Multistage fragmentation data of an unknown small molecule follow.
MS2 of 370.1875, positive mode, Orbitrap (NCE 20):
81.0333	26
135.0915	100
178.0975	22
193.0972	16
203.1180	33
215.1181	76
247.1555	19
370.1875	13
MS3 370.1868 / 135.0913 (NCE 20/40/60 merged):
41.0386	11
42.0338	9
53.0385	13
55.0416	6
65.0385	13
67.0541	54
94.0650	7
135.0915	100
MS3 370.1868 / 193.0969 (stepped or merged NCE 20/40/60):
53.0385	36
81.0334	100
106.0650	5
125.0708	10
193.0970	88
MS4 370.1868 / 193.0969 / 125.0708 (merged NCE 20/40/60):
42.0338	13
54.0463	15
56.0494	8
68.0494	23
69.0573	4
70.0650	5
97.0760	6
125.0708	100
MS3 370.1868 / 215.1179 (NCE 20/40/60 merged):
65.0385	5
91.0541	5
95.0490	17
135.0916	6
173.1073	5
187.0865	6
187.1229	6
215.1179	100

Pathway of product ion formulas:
C19H24N5O3+, minus C11H13N3O3 gives C8H11N2+
C19H24N5O3+, minus C6H9N3O2 gives C13H15N2O+
- Adduct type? [M+H]+
- Which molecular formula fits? C19H23N5O3
- Molecular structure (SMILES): C(c1ccco1)N(Cc1nn(C)c2c1CCC2)C(=O)c1cn(C)nc1OC
